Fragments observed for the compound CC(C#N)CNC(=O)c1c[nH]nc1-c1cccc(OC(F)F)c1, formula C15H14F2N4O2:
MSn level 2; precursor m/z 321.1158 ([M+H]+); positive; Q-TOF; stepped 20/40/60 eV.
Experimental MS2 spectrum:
>30%: [170.0483; 224.0826]
5-30%: [114.0370; 141.0454; 142.0536; 169.0406; 186.0669; 187.0542; 189.0467; 214.0624 [C11H8N3O2+]; 237.0475 [C11H7F2N2O2+]; 252.0775 [C14H10N3O2+]; 253.1090; 281.1036 [C15H13N4O2+]; 321.1169 [C15H15F2N4O2+]]
<5%: [234.0681 [C11H9FN3O2+]]
